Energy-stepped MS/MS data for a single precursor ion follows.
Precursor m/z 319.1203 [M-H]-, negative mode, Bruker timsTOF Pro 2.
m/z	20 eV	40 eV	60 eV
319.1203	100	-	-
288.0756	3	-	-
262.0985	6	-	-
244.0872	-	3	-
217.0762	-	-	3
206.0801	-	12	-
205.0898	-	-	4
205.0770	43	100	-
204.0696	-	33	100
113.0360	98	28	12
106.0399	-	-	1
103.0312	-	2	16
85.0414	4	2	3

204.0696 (C14H8N2-) becomes the base peak at high energy, while 319.1203 (C18H15N4O2-) holds that role at low energy.
Q: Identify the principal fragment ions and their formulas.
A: 205.0770 C14H9N2-; 204.0696 C14H8N2-; 113.0360 C4H5N2O2-
Q: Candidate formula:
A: C18H16N4O2
Q: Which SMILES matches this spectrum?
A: CNC(=O)CNC(=O)c1cc(-c2cccnc2)nc2ccccc12
